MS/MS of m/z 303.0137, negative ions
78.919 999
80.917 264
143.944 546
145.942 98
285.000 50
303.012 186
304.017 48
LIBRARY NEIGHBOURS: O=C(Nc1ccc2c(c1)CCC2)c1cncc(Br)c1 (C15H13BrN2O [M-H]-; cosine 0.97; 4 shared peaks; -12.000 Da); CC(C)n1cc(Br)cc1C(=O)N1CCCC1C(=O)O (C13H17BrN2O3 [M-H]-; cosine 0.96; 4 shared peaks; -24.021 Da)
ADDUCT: [M-H]-
FORMULA: C14H13BrN2O
PRECURSOR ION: C14H12BrN2O-
FRAGMENTS: 285.000 C14H10BrN2-, 143.944 C4H3BrN-, 78.919 Br-
SMILES: O=C(c1cc(Br)c[nH]1)N1CCc2ccccc2C1
NAME: 2-(4-bromo-1H-pyrrole-2-carbonyl)-1,2,3,4-tetrahydroisoquinoline
INSTRUMENT: Bruker timsTOF Pro 2
COLLISION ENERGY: 40 eV
CCS: 163.5
